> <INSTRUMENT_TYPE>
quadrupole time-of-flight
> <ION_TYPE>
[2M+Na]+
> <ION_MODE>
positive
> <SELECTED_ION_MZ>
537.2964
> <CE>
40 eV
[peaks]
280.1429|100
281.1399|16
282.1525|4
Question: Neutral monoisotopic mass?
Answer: 257.1528
Question: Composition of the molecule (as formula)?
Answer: C15H19N3O
Question: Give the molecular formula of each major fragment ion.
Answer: 280.1429 C15H19N3NaO+
Question: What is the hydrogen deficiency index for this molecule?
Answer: 8
